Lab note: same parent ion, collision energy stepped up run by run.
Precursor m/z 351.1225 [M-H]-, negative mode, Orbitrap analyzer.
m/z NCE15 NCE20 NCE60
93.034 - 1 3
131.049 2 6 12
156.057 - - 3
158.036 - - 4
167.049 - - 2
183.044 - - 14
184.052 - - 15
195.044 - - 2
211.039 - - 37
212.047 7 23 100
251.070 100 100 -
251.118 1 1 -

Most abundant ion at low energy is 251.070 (C16H11O3-); at high energy it is 212.047 (C13H8O3-).
Formula: C21H20O5
Smiles: C#CCOc1ccc(C(=O)c2ccc(OCCCCC(=O)O)cc2)cc1
